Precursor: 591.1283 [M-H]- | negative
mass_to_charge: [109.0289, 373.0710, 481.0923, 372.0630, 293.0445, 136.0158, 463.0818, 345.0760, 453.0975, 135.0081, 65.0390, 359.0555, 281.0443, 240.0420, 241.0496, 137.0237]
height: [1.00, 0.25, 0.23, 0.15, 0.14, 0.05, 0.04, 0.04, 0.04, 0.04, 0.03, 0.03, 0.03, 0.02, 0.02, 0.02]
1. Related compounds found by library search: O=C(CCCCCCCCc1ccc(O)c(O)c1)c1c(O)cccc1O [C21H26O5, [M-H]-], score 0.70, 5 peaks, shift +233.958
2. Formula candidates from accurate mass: C18H30ClFN6O11S (-1.7 ppm), C29H26FN4O5PS (+1.7 ppm), C34H24O10 (-2.3 ppm), C40H21N2O2P (+2.6 ppm), C23H35ClF2O9S2 (-3.9 ppm); 461 CHNOPSFCl formulas within 5 ppm
3. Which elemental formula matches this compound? C34H24O10
4. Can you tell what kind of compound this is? 2-arylbenzofuran flavonoids
5. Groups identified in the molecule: ketone; phenol; benzene ring; furan; epoxide
6. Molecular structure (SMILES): c12cc(O)ccc1cc(-c1cc(O)c3c(c1)OC1(c4ccc(O)cc4O)OC14C1CC(C)(Oc5cc(O)ccc51)C(=O)C34)o2
7. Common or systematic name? Mulberrofuran q
8. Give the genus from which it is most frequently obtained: Morus
9. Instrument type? Orbitrap ID-X
10. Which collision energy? NCE 45%
